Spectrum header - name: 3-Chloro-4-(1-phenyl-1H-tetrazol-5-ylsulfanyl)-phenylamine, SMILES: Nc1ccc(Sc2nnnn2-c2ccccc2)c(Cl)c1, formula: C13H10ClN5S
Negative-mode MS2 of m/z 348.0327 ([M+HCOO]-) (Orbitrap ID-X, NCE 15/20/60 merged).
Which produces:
major, above 30% of base peak: 44.9976 117.0452
moderate, 5-30%: 302.0271 [C13H9ClN5S-]
